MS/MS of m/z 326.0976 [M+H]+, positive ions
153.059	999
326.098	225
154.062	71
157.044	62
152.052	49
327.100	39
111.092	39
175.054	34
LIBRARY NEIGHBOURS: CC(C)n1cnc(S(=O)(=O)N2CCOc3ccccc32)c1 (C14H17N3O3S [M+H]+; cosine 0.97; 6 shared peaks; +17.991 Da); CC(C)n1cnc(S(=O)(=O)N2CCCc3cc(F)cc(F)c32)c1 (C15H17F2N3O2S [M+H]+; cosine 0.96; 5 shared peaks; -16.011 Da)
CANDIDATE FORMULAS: C8H15F4N3O6 (+1.9 ppm), C14H16FN3O3S (+2.1 ppm), C8H17Cl2N9O (-9.2 ppm), C12H24NO3PS2 (-9.8 ppm); 66 CHNOPSFCl formulas within 10 ppm
FORMULA: C14H16FN3O3S
NAME: 7-fluoro-4-{[1-(propan-2-yl)-1H-imidazol-4-yl]sulfonyl}-3,4-dihydro-2H-1,4-benzoxazine
SMILES: CC(C)n1cnc(S(=O)(=O)N2CCOc3cc(F)ccc32)c1
INSTRUMENT: Bruker timsTOF Pro 2
COLLISION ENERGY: 20 eV
CCS: 168.8
